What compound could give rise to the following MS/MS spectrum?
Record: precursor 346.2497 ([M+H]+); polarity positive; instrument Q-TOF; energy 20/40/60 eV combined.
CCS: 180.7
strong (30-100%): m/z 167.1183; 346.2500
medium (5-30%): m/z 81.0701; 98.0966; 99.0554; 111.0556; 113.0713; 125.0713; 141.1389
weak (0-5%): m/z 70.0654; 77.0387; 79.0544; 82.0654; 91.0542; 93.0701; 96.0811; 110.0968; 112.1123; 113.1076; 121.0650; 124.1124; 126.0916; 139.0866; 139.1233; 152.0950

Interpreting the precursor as [M+H]+ gives M = 346.2497 - 1.0073, i.e. 345.2424 Da.
10 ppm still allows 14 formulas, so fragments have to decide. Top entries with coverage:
C17H32FN3O3 -1.0 ppm, 96%
C20H31N3O2 +2.3 ppm, 100%
C15H32ClN7 +4.8 ppm, 27%
C13H28FN9O +6.8 ppm, 100%
C17H35N3O2S -7.5 ppm, 96%
Fragment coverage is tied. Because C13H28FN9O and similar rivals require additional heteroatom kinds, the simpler C20H31N3O2 is chosen (+2.3 ppm; RDBE 7).
Fragment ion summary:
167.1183 C9H15N2O+, loss of C11H17NO
141.1389 C8H17N2+, loss of C12H15NO2
125.0713 C6H9N2O+, loss of C14H23NO
113.0713 C5H9N2O+, loss of C15H23NO
111.0556 C5H7N2O+, loss of C15H25NO
99.0554 C4H7N2O+, loss of C16H25NO
98.0966 C6H12N+, loss of C14H20N2O2
81.0701 C6H9+, loss of C14H23N3O2
79.0544 C6H7+, loss of C14H25N3O2
Everything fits CC(C)Oc1ccc(CCNC(=O)N2CCC3CCC(C2)N3C)cc1, a C20H31N3O2 molecule.
